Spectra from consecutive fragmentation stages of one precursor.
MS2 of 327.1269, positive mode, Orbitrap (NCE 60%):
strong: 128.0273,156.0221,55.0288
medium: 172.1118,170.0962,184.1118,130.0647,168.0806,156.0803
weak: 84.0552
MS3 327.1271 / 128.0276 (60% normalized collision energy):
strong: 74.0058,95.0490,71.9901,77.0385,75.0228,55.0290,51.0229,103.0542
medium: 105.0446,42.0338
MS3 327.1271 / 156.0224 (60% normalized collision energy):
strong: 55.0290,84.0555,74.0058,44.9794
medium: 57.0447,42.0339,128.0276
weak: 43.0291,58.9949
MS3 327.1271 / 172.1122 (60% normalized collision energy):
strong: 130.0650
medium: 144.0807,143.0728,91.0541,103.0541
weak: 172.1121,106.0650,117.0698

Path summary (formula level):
C17H19N4OS+, minus C13H13NO gives C4H6N3S+
C17H19N4OS+, minus C12H13N gives C5H6N3OS+
C17H19N4OS+, minus C5H5N3OS gives C12H14N+
1. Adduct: [M+H]+
2. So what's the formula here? C17H18N4OS
3. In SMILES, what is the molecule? Cn1cnnc1SCC(=O)n1c2c(c3ccccc31)CCCC2
